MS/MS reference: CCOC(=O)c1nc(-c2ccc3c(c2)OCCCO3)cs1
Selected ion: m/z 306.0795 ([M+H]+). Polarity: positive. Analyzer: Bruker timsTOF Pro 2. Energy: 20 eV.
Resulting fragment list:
306.080 999 C15H16NO4S+
278.049 255 C13H12NO4S+
260.038 771 C13H10NO3S+
232.043 63 C12H10NO2S+
174.001 35 C9H4NOS+
